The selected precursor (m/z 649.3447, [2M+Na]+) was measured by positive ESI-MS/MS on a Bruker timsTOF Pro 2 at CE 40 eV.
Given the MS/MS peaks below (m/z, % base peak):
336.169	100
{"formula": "C18H23N3O2"}
